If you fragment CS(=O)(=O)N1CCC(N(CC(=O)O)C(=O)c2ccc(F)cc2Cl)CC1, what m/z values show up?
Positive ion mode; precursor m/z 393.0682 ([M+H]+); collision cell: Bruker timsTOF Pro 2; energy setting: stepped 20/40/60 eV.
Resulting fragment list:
84.0818:4 108.9849:3 128.9908:17 156.9858:100 162.0588:8 191.0856:12 393.0685:4
CCS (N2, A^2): 181.1
